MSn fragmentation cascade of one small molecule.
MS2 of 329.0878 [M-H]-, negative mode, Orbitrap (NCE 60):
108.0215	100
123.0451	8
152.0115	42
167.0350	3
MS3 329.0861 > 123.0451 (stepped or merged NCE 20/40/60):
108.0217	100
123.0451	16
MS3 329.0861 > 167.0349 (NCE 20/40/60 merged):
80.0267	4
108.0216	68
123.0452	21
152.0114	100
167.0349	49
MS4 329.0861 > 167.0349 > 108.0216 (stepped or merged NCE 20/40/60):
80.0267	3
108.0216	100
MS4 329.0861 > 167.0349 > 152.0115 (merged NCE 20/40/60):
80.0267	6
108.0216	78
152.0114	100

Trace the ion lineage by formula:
C14H17O9- -(C7H10O7)-> C7H7O2-
C14H17O9- -(C6H10O5)-> C8H7O4- -(C2H3O2)-> C6H4O2-
C14H17O9- -(C6H10O5)-> C8H7O4- -(CH3)-> C7H4O4-
Question: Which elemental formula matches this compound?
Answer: C14H18O9
Question: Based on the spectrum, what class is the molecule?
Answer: Phenylpropanoids and polyketides > Tannins > Hydrolyzable tannins
Question: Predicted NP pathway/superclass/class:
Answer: Shikimates and Phenylpropanoids > Phenolic acids (C6-C1)
Question: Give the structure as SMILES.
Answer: OC1C(Oc2ccc(C(=O)O)cc2OC)OC(CO)C(O)C1O
Question: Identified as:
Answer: VANILLIC ACID 4-BETA-D-GLUCOSIDE
Question: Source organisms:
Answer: Picea glauca, Picea abies, Larix kaempferi, among others
